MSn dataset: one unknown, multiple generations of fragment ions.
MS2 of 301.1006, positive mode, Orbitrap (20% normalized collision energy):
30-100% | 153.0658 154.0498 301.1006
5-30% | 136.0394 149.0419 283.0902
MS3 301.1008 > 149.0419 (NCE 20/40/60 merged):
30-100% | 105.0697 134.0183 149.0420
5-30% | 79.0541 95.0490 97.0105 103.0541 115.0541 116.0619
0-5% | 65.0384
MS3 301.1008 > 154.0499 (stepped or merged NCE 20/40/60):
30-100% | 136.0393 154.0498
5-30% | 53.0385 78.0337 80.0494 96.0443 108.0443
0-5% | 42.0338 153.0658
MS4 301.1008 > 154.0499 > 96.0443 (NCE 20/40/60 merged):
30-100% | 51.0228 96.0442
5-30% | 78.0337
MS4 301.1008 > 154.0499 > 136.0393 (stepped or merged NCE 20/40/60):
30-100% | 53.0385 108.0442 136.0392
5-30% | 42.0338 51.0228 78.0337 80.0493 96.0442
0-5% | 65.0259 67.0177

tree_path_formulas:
C16H17N2O2S+ -(C7H8N2O2)-> C9H9S+
- Precursor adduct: [M+H-H2O]+
- From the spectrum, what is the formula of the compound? C16H18N2O3S
- SMILES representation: Cn1cccc(C(=O)NCC2(O)CCCc3sccc32)c1=O
